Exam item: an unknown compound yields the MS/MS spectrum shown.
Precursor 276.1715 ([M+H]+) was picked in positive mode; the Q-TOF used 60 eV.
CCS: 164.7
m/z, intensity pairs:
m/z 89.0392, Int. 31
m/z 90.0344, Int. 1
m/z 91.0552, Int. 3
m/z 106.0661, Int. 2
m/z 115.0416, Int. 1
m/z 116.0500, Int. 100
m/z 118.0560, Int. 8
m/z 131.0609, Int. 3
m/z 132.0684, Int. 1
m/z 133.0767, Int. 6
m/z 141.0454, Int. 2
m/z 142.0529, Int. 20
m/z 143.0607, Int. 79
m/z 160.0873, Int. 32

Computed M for [M+H]+: 276.1715 - 1.0073 = 275.1642
Tolerance 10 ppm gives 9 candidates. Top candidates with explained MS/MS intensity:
C8H21N9S +0.6 ppm, 3%
C13H26NO3P -2.9 ppm, 12%
C15H21N3O2 +3.1 ppm, 95%
C8H18FN9O +8.7 ppm, 47%
Most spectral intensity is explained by C15H21N3O2; it sits at +3.1 ppm with RDBE 7.
Interpreting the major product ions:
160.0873 C9H10N3+, loss of C6H12O2
143.0607 C9H7N2+, loss of C6H15NO2
142.0529 C9H6N2+, loss of C6H16NO2
Observed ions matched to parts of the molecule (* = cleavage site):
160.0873 *Nc1ncnc2c(C)cccc12
143.0607 *c1ncnc2c(C)cccc12
142.0529 *c1ncnc2c(C)cccc12
Our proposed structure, COCC(C)(CCO)Nc1ncnc2c(C)cccc12, matches the formula C15H21N3O2.
